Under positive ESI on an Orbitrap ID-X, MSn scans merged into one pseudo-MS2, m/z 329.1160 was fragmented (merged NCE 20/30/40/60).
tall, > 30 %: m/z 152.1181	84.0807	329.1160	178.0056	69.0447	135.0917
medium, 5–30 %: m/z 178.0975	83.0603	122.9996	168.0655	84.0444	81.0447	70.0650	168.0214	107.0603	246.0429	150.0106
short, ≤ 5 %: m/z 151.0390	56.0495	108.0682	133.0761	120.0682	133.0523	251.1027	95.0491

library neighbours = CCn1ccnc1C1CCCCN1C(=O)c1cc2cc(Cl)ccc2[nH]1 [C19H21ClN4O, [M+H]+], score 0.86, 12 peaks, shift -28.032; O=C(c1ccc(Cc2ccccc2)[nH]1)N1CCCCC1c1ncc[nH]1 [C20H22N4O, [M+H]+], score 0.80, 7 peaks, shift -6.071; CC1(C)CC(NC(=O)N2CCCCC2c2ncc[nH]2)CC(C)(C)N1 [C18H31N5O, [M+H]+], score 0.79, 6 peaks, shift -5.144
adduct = [M+H]+
candidate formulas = C17H17ClN4O (-1.1 ppm), C11H18F2N2O7 (+1.6 ppm), C20H18F2S (-3.1 ppm), C20H15F3O (+3.7 ppm); 33 CHNOPSFCl formulas within 5 ppm
formula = C17H17ClN4O
fragments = 178.0056 C9H5ClNO+, 152.1181 C8H14N3+, 135.0917 C8H11N2+, 84.0807 C5H10N+, 69.0447 C3H5N2+
diagnostic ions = 84.0807 = tetrahydropyridinium (piperidine type)
groups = amide, benzene ring, indole, piperidine, imidazole, aryl chloride
smiles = O=C(c1cc2cc(Cl)ccc2[nH]1)N1CCCCC1c1ncc[nH]1
